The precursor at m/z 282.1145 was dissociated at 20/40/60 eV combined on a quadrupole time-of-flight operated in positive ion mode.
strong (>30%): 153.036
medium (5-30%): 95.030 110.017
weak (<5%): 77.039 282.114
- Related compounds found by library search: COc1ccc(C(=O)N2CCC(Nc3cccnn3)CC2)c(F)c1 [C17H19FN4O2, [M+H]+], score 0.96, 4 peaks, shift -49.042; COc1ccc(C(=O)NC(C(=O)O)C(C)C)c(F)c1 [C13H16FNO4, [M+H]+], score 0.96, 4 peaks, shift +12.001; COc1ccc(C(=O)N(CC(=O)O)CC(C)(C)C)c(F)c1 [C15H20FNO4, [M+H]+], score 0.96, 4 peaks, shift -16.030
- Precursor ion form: [M+H]+
- Formula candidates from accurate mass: C15H12FN5 (-1.6 ppm), C14H16FNO4 (+3.2 ppm), C12H13F2N5O (-5.7 ppm), C9H17ClFN5O2 (+6.2 ppm), C9H16F5NO3 (+7.8 ppm); 25 CHNOPSFCl formulas within 10 ppm
- Formula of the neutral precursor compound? C14H16FNO4
- Product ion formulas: 153.036 C8H6FO2+; 110.017 C6H3FO+; 95.030 C6H4F+
- Best-matching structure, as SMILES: COc1ccc(C(=O)N(CC(=O)O)CC2CC2)c(F)c1
